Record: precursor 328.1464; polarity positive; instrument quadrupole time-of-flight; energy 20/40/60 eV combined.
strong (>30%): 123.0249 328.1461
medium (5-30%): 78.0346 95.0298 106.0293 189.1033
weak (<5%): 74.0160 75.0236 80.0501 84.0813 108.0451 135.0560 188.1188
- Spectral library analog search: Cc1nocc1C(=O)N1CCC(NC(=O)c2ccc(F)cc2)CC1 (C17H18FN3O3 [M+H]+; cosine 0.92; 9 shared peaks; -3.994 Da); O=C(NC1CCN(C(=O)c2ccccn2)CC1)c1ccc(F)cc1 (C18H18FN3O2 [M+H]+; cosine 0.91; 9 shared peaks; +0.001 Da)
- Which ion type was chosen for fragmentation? [M+H]+
- Neutral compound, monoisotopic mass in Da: 327.1383
- Possible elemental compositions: C20H22ClNO (+0.4 ppm), C18H18FN3O2 (+2.5 ppm), C10H23ClFN7S (-5.2 ppm), C13H21N5O3S (+8.0 ppm); 44 CHNOPSFCl formulas within 10 ppm
- Elemental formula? C18H18FN3O2
- Compound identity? 4-fluoro-N-[1-(pyridine-3-carbonyl)piperidin-4-yl]benzamide
- Structure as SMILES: c1(C(=O)N2CCC(NC(=O)c3ccc(F)cc3)CC2)cccnc1
